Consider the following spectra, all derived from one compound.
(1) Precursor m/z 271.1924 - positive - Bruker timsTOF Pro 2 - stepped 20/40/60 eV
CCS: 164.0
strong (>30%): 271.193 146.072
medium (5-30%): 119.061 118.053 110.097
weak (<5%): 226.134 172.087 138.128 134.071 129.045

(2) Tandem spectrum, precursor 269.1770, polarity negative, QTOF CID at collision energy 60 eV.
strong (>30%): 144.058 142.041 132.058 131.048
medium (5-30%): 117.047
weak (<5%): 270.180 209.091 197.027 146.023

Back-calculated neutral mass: 270.1851 from 271.1924 as [M+H]+; 270.1843 from 269.1770 as [M-H]-.
Question: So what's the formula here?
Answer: C16H22N4
Question: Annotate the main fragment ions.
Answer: from the [M-H]- precursor, 144.058 C8H6N3-, 142.041 C8H4N3-, 132.058 C7H6N3-, 131.048 C7H5N3-, 117.047 C7H5N2-
Question: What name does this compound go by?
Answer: 6-(1H-1,3-benzodiazol-2-yl)-1-methyl-decahydro-1,6-naphthyridine
Question: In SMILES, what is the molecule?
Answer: C1CCC2CN(c3nc4ccccc4[nH]3)CCC2N1C
